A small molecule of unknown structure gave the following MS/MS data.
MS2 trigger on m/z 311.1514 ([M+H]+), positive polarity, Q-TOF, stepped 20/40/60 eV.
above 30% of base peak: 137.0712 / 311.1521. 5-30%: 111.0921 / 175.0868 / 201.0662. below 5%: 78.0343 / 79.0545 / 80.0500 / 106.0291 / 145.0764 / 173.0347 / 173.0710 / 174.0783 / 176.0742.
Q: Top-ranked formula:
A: C17H18N4O2
Q: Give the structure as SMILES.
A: Cc1nn(C)c(C)c1C(=O)Nc1ccc2nc(C3CC3)oc2c1
